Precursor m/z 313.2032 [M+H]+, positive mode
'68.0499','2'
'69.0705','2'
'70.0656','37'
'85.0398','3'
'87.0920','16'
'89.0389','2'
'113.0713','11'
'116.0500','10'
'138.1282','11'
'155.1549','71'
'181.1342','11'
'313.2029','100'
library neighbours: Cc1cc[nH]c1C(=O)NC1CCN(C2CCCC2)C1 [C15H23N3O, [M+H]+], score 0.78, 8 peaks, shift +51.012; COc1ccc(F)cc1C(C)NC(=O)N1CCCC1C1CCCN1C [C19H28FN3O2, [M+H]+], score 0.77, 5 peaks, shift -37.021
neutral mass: 312.1950
formula: C18H24N4O
fragments: 181.1342 C10H17N2O+; 155.1549 C9H19N2+; 138.1282 C9H16N+; 87.0920 C4H11N2+; 70.0656 C4H8N+
smiles: N#Cc1cccc(CNC(=O)NC2CCN(C3CCCC3)C2)c1
instrument: Bruker timsTOF Pro 2
collision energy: stepped 20/40/60 eV
ccs: 176.9
